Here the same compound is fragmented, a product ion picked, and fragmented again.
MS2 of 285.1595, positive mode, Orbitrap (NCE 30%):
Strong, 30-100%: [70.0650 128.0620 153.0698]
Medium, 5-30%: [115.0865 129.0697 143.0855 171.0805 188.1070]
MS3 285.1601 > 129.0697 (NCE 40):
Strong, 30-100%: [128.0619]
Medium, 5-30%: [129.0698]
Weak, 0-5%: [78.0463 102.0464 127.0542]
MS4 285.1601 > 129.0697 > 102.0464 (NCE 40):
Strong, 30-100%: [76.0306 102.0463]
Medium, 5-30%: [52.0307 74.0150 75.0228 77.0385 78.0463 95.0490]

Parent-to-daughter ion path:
C17H21N2O2+ -(C7H12N2O2)-> C10H9+ -(C2H3)-> C8H6+
Q: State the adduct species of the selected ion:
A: [M+H]+
Q: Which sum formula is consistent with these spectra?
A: C17H20N2O2
Q: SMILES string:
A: C(C#C)OC1Cc2ccccc2C1NC(=O)C1CCCN1
